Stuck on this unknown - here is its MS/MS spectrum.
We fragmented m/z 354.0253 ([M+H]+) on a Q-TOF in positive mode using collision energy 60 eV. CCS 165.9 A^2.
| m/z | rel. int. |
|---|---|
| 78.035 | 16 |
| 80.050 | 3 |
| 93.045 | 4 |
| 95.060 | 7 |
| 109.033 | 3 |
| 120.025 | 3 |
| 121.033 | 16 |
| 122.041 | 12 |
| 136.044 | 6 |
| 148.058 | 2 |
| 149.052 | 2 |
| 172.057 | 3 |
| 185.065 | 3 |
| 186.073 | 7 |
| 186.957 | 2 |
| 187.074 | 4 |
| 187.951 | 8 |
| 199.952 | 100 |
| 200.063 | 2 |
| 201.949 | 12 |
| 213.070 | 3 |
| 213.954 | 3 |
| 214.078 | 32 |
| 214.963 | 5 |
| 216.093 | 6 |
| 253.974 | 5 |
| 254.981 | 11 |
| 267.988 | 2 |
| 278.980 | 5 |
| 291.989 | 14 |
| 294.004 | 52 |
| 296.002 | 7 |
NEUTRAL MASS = 353.0175
FRAGMENTS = 294.004 C12H10BrFN3+; 291.989 C12H8BrFN3+; 253.974 C9H6BrFN3+; 216.093 C12H11FN3+; 214.078 C12H9FN3+
FORMULA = C14H13BrFN3O2
SMILES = n12c(nnc1-c1ccc(F)cc1Br)CC(C(=O)OC)CC2
